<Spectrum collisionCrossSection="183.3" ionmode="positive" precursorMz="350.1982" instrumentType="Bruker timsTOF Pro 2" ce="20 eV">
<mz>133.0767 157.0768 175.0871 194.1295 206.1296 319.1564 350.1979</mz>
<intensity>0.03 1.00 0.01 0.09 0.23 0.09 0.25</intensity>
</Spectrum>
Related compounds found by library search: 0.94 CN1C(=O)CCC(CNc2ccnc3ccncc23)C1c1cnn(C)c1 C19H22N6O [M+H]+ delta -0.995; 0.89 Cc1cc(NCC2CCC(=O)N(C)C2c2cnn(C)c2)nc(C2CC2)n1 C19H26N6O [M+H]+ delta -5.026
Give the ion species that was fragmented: [M+H]+
Exact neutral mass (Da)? 349.1903
Possible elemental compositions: C20H23N5O (+1.9 ppm), C20H31NS2 (+3.2 ppm), C15H23F4N5 (+5.6 ppm), C14H28ClN5O3 (+8.2 ppm); 29 CHNOPSFCl formulas within 10 ppm
Which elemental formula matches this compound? C20H23N5O
Which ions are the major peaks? 206.1296 C11H16N3O+, 194.1295 C10H16N3O+, 157.0768 C10H9N2+
Which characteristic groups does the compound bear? lactam, benzene ring, pyridine, pyrazole
Give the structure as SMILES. CN1C(=O)CCC(CNc2ccc3ccccc3n2)C1c1cnn(C)c1
